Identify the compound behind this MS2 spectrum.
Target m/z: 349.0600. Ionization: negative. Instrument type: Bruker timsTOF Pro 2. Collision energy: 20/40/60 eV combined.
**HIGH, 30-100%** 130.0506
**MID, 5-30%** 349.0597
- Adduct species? [M-H]-
- Candidate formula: C16H15ClN2O5
- Any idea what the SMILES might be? O=C(O)C1CN(C(=O)Cc2coc(-c3ccc(Cl)cc3)n2)CCO1
